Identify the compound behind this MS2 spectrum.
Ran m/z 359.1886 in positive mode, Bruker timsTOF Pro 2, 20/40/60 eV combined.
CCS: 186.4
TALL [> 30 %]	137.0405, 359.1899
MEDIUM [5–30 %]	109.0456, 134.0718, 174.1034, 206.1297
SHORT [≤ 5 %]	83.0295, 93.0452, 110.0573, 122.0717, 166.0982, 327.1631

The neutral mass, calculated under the [M+H]+ assumption, is 359.1886 - 1.0073 = 358.1813 Da.
formula_candidates=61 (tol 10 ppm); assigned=C19H23FN4O2; error=+2.3 ppm; rdbe=10
Peak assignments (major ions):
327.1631 C18H20FN4O+, loss of methanol (CH4O)
137.0405 C8H6FO+, loss of C11H18N4O
134.0718 C7H8N3+, loss of C12H16FNO2
109.0456 C7H6F+, loss of C12H18N4O2; fluorobenzyl
Fragmentation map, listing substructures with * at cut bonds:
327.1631 *C1CC(CNC(=O)c2cccc(F)c2C)N(c2cc(C)ncn2)C1
137.0405 *C(=O)c1cccc(F)c1C
109.0456 *c1cccc(F)c1C
The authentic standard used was 3-fluoro-N-{[(2S,4S)-4-methoxy-1-(6-methylpyrimidin-4-yl)pyrrolidin-2-yl]methyl}-2-methylbenzamide, C19H23FN4O2, SMILES C1C(OC)CN(c2cc(C)ncn2)C1CNC(=O)c1cccc(F)c1C.
